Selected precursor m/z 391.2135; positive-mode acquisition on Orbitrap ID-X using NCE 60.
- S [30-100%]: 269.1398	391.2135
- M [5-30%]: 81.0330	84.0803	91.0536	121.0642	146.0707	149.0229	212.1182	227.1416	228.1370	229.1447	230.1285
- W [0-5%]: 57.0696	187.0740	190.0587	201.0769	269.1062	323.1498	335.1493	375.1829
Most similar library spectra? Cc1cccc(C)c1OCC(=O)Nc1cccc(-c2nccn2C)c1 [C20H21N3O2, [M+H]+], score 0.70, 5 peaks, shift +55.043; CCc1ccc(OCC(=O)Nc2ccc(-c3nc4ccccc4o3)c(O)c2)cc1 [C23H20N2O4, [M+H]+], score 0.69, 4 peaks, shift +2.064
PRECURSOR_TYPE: [M+H]+
Neutral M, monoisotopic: 390.2056
Neutral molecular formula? C23H26N4O2
Give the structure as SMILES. c1(N2CCCCC2)ncnc2ccc(NC(=O)CCc3ccc(OC)cc3)cc12
Which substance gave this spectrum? 3-(4-METHOXYPHENYL)-N-[4-(PIPERIDIN-1-YL)QUINAZOLIN-6-YL]PROPANAMIDE
